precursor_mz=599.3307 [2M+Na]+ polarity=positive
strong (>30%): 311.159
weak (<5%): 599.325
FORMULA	C14H20N6O
PRECURSOR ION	C28H40N12NaO2+
INSTRUMENT	Bruker timsTOF Pro 2
COLLISION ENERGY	20 eV
CCS	289.6
